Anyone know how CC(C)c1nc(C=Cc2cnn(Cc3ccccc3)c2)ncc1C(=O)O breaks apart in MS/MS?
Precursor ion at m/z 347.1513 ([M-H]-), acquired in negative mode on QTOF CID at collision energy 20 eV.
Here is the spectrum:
strong (>30%): 275.130 [C17H15N4-] 303.161 [C19H19N4-]
medium (5-30%): 261.114 [C16H13N4-] 347.150 [C20H19N4O2-]
CCS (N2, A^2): 218.8
